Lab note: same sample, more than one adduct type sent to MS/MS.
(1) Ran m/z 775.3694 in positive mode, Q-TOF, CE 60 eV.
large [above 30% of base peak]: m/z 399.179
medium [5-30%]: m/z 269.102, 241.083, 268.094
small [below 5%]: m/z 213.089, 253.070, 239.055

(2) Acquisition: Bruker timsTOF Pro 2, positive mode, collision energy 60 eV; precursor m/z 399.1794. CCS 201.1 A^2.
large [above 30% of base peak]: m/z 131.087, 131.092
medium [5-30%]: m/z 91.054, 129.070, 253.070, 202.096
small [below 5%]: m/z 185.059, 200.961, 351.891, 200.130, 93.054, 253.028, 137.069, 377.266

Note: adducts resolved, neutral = 376.1901 from 775.3694 as [2M+Na]+; 376.1902 from 399.1794 as [M+Na]+.
{"formula": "C22H24N4O2", "fragments": "from the [M+Na]+ precursor, 253.070 C11H10N4NaO2+; 131.087 C10H11+; 129.070 C10H9+; 91.054 C7H7+", "smiles": "Cc1oc(-c2cnn(C)c2)nc1C(=O)N(C1CC1)C1CCCc2ccccc21"}
